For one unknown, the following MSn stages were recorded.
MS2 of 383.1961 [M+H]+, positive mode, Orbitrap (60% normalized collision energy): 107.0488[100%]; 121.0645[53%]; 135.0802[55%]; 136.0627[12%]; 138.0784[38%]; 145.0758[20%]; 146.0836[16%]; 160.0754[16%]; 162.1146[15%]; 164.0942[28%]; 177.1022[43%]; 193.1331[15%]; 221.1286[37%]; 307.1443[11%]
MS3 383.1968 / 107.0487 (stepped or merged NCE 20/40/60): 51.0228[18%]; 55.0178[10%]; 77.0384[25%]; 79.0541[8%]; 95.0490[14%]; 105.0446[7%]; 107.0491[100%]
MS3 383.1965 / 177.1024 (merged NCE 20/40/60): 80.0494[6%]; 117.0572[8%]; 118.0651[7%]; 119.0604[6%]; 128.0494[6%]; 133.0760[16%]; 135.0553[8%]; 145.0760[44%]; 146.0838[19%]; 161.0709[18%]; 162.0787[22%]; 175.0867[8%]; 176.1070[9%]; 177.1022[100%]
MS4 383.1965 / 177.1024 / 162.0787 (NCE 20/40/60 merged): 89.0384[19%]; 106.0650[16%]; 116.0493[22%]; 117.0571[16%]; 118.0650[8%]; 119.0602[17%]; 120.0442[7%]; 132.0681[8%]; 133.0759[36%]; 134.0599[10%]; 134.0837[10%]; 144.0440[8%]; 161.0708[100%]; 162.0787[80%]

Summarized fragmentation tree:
C22H27N2O4+, minus C15H20N2O3 gives C7H7O+
C22H27N2O4+, minus C12H14O3 gives C10H13N2O+, minus CH3 gives C9H10N2O+
1. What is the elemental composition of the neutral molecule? C22H26N2O4
2. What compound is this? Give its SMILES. C1CCN(c2ccc(NC(=O)Cc3ccc(OCC)cc3)cc2OC)C(=O)C1
